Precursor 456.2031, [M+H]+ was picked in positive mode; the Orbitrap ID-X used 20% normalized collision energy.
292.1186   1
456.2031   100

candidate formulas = C26H25N5O3 (+0.2 ppm), C15H31Cl2F4N7 (+0.9 ppm), C13H29F4N7O4S (+4.5 ppm); 84 CHNOPSFCl formulas within 5 ppm
formula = C26H25N5O3
smiles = CCOc1cc(C2CC(=O)Nc3c2c(-c2ccccc2)nn3-c2nc(C)cc(C)n2)ccc1O
